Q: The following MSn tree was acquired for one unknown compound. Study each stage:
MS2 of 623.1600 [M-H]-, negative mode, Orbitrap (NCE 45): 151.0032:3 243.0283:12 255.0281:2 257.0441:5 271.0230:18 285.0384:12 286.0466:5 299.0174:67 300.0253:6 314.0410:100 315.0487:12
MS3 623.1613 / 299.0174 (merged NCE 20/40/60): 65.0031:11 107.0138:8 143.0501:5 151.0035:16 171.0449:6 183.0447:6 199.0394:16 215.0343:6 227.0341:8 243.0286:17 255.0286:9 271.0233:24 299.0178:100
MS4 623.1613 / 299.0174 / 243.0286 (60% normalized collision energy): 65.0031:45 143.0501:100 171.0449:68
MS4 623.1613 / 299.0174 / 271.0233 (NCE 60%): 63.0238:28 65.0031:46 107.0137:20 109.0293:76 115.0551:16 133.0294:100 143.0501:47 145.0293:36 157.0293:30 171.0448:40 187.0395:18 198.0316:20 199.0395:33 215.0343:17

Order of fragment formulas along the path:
C28H31O16-, minus C13H24O9 gives C15H7O7-, minus C2O2 gives C13H7O5-
C28H31O16-, minus C13H24O9 gives C15H7O7-, minus CO gives C14H7O6-
{"formula": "C28H32O16", "np_class": "Shikimates and Phenylpropanoids; Flavonoids; Flavonols", "smiles": "COc1cc(-c2oc3cc(O)cc(O)c3c(=O)c2OC2OC(CO)C(O)C(O)C2OC2OC(C)C(O)C(O)C2O)ccc1O", "name": "Isorhamnetin 3-neohesperidoside", "reported_from": "Calendula officinalis, Zea mays"}
